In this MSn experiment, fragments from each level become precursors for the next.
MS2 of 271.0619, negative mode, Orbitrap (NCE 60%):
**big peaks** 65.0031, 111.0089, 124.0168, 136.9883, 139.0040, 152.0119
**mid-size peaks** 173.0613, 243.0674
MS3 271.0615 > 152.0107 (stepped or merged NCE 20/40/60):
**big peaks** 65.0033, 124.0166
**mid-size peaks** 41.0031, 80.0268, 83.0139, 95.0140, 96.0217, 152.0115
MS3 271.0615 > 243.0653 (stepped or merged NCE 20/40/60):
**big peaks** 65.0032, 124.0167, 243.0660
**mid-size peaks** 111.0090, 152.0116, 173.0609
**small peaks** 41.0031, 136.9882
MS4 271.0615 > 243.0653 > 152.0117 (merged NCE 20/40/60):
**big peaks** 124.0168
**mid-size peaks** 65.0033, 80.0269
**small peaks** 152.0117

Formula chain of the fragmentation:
C15H11O5- -(C8H7O)-> C7H4O4-
C15H11O5- -(CO)-> C14H11O4- -(C7H7)-> C7H4O4-
Q: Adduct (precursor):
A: [M-H]-
Q: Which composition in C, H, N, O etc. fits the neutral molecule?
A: C15H12O5
Q: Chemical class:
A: Flavonoids
Q: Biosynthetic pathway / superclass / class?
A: Shikimates and Phenylpropanoids / Flavonoids / Flavanones
Q: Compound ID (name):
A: (2S)-dihydrobaicalein
Q: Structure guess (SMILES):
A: c1(C2CC(=O)c3c(cc(O)c(O)c3O)O2)ccccc1
Q: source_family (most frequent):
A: Rhytismataceae
